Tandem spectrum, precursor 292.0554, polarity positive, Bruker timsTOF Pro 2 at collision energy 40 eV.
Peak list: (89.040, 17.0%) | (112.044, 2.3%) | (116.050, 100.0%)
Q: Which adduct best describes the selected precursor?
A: [M+H]+
Q: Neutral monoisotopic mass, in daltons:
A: 291.0478
Q: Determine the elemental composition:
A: C13H10FN3O2S
Q: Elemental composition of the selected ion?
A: C13H11FN3O2S+
Q: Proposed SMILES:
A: N#Cc1ccc(CS(=O)(=O)Nc2ncccc2F)cc1
